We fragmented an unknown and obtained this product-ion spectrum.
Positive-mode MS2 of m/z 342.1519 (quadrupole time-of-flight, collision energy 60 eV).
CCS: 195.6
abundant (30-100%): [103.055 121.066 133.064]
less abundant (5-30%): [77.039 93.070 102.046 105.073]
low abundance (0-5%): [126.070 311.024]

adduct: [M+H]+
neutral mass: 341.1439
formula: C17H21F2NO4
groups: carboxylic acid; amide; benzene ring
smiles: CC(NC(=O)C1CCC(F)(F)CC1)c1ccc(OCC(=O)O)cc1
name: 2-(4-{1-[(4,4-difluorocyclohexyl)formamido]ethyl}phenoxy)acetic acid
